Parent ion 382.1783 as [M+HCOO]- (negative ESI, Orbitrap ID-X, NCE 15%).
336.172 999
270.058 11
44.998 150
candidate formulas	C17H24FN3O3 (-0.2 ppm), C18H28NO3P (-1.7 ppm), C12H25ClFN7O (+2.3 ppm), C20H23N3O2 (+3.2 ppm), C14H25F2N3O4 (-3.6 ppm); 15 CHNOPSFCl formulas within 5 ppm
formula	C20H23N3O2
fragments	336.172 C20H22N3O2-
smiles	C(C)(NC(=O)C1(C)CCC(=O)NC1)c1ccc(-c2cccnc2)cc1
